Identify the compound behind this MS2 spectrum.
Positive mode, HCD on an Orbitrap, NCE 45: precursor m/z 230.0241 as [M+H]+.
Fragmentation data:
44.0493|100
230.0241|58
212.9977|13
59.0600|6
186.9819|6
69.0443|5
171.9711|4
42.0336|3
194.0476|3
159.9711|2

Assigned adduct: [M+H]+. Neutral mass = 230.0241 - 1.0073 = 229.0168 Da.
My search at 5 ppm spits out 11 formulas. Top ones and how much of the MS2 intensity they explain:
C10H6F3NS -2.1 ppm, 85%
C9H9Cl2N3 -2.3 ppm, 100%
C6H12ClNO4S -3.2 ppm, 87%
With C9H9Cl2N3, the peak at m/z 69.0443 becomes C3H5N2+; with C6H12ClNO4S it stays unassigned.
best_formula=C9H9Cl2N3 ppm_error=-2.3 rdbe=6
Fragment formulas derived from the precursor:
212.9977 C9H7Cl2N2+, loss of ammonia (H3N)
186.9819 C7H5Cl2N2+, loss of C2H5N
171.9711 C7H4Cl2N+, loss of C2H6N2
69.0443 C3H5N2+, loss of C6H5Cl2N
44.0493 C2H6N+, loss of C7H4Cl2N2
42.0336 C2H4N+, loss of C7H6Cl2N2
Fragments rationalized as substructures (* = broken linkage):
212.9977 *CCN=C(*)Nc1c(Cl)cccc1Cl
186.9819 *N=C(*)Nc1c(Cl)cccc1Cl
69.0443 *C1=NCCN1
Identification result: clonidine (C9H9Cl2N3) with SMILES Clc1cccc(Cl)c1NC1=NCCN1.
